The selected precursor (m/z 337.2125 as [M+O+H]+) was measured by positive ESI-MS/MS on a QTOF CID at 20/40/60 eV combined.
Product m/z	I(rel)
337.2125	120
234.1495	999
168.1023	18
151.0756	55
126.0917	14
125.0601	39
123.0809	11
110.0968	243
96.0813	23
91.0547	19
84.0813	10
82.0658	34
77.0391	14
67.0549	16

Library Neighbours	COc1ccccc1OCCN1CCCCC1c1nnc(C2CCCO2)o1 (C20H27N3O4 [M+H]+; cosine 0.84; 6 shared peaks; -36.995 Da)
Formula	C18H28N2O3
Smiles	COc1cccc(OCCNC2CCCC2N2CCC(O)C2)c1
